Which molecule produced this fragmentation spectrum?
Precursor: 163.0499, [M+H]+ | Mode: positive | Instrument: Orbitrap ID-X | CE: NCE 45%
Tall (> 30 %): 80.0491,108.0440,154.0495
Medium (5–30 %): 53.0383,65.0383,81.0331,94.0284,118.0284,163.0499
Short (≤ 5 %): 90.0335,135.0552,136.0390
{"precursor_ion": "C8H7N2O2+", "neutral_losses": "CO (carbon monoxide) to 135.0552", "formula": "C8H6N2O2", "name": "IMIDAZO[1,5-A]PYRIDINE-7-CARBOXYLIC ACID", "smiles": "O=C(O)c1ccn2cncc2c1"}
